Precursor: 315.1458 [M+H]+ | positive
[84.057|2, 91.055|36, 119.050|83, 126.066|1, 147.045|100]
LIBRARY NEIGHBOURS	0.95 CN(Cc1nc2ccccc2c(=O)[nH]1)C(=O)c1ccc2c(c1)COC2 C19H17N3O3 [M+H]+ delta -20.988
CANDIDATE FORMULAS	C16H18N4O3 (+2.0 ppm), C15H22O7 (+6.3 ppm), C11H24FN2O5P (-6.9 ppm); 41 CHNOPSFCl formulas within 10 ppm
FORMULA	C16H18N4O3
GROUPS	amide, benzene ring, morpholine
SMILES	Cn1ncnc1C1COCCN1C(=O)c1ccc2c(c1)COC2
INSTRUMENT	Bruker timsTOF Pro 2
COLLISION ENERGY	40 eV
